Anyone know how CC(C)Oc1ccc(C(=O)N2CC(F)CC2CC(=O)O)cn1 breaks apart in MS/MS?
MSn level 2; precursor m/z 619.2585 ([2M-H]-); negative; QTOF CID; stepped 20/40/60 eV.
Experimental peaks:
136.0762 [3] C8H10NO-
187.0511 [4] C10H7N2O2-
203.0823 [9] C11H11N2O2-
245.1303 [100]
265.1354 [2] C14H18FN2O2-
289.1190 [17] C15H17N2O4-
309.1257 [76] C15H18FN2O4-
CCS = 252.6
